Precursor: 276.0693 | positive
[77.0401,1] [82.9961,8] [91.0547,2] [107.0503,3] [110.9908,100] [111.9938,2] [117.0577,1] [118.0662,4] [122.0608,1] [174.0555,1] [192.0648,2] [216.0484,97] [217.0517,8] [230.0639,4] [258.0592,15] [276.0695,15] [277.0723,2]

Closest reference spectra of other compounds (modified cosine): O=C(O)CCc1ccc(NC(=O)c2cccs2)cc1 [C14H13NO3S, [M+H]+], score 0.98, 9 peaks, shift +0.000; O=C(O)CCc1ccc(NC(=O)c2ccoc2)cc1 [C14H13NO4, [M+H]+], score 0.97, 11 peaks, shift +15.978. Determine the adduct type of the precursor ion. [M+H]+. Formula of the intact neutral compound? C14H13NO3S. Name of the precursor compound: 3-[4-(thiophene-3-amido)phenyl]propanoic acid. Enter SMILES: C(CC(=O)O)c1ccc(NC(=O)c2ccsc2)cc1. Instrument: Bruker timsTOF Pro 2. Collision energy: 20/40/60 eV combined. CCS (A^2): 165.7.
